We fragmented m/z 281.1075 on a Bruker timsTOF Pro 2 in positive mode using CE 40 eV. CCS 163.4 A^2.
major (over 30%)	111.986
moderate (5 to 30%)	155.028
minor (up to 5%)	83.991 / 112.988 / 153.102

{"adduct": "[M+H]+", "candidate_formulas": "C12H22ClO3P (+2.6 ppm), C12H16N4O2S (+3.0 ppm), C9H15ClF2N6 (-4.5 ppm), C14H17ClN2O2 (+8.5 ppm), C16H18ClFO (-10.0 ppm); 31 CHNOPSFCl formulas within 10 ppm", "formula": "C12H16N4O2S", "fragments": "155.028 C6H7N2OS+; 111.986 C4H2NOS+; 83.991 C3H2NS+", "groups": "amide, thiazole", "smiles": "CC(NC(=O)c1cscn1)c1nc(C(C)(C)C)no1"}
